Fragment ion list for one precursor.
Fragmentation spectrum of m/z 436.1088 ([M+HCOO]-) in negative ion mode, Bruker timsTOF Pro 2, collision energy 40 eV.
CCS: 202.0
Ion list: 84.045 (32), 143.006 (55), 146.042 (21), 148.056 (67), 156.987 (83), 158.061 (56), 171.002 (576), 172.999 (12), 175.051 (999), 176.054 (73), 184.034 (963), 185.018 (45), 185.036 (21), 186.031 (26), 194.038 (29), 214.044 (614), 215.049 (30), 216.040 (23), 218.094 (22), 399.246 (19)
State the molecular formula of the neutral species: C19H19ClFN3O3. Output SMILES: NC(=O)c1ccc(CNC(=O)N2CCOC(c3ccc(F)c(Cl)c3)C2)cc1. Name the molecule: N-[(4-carbamoylphenyl)methyl]-2-(3-chloro-4-fluorophenyl)morpholine-4-carboxamide.
